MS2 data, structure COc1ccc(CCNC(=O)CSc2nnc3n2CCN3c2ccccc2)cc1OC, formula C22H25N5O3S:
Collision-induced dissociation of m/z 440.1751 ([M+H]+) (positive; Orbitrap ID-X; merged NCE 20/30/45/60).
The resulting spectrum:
259.0647 / 999; 440.1750 / 551; 189.0480 / 464; 148.0214 / 222; 187.0977 / 52; 165.0909 / 42; 162.0370 / 39; 231.0700 / 37; 150.0673 / 33; 181.0647 / 32; 217.0541 / 25; 218.0618 / 20
